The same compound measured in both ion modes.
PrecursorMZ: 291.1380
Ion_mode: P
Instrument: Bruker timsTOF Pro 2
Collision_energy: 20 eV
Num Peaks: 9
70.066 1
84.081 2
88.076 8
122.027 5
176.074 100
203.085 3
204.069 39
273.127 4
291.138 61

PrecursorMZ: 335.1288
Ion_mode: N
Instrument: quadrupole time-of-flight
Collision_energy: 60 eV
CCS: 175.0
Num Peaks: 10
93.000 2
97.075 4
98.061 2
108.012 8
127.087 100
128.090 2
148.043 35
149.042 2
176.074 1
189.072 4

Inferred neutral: 290.1307 from 291.1380 as [M+H]+, 290.1306 from 335.1288 as [M+HCOO]-
Q: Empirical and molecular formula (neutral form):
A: C12H22N2O4S
Q: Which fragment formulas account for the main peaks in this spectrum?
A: from the [M+HCOO]- precursor, 189.072 C7H13N2O2S-; 148.043 C5H10NO2S-; 127.087 C6H11N2O-; 108.012 C2H6NO2S-
Q: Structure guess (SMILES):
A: CCS(=O)(=O)N1CCCC(C(=O)NC2CC(O)C2)C1
